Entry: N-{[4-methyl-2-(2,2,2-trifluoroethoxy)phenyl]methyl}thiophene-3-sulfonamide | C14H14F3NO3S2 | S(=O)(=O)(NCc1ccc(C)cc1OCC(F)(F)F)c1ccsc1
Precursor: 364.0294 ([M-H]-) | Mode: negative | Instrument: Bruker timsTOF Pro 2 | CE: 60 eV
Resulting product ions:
# Abundant (over 30%)
82.996 [C4H3S-]
# Less abundant (5 to 30%)
80.980 [C4HS-] 101.040 [C8H5-] 107.051 [C7H7O-] 132.045 [C8H6NO-] 146.958 [C4H3O2S2-] 156.046 161.970
# Low abundance (up to 5%)
77.966 [NO2S-] 81.989 [C4H2S-] 106.043 [C7H6O-] 112.987 119.991 131.038 134.062 [C8H8NO-] 176.051 203.960
CCS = 174.5
